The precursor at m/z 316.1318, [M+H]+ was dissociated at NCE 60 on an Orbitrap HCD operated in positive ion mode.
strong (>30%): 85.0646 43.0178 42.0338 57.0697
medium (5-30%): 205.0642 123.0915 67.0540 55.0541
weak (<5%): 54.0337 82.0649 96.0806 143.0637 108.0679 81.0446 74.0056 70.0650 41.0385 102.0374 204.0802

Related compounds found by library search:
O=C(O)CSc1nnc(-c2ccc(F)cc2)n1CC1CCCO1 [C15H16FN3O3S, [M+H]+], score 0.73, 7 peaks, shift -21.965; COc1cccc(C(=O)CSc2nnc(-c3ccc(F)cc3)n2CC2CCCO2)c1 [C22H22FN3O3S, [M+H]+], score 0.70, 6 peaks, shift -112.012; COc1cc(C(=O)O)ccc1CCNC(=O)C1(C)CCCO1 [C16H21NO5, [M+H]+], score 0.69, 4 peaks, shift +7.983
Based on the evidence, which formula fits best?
C13H21N3O4S
Major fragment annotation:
123.0915 C7H11N2+, 85.0646 C5H9O+, 57.0697 C4H9+, 43.0178 C2H3O+, 42.0338 C2H4N+
SMILES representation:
CC(C)c1nc(S(=O)(=O)NC(=O)C2OCCC2C)cn1C
Known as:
rac-(2R,3S)-3-methyl-N-{[1-methyl-2-(propan-2-yl)-1H-imidazol-4-yl]sulfonyl}oxolane-2-carboxamide
